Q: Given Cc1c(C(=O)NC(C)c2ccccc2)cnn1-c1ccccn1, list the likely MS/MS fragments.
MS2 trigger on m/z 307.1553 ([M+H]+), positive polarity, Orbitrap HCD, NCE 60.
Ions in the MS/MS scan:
[79.0541,9] C6H7+; [95.0491,3]; [96.0443,16]; [103.0542,6] C8H7+; [105.0698,100] C8H9+; [117.0572,10] C8H7N+; [119.0603,14]; [145.0396,4]; [160.0869,12] C9H10N3+; [186.0663,22] C10H8N3O+; [203.0928,3] C10H11N4O+
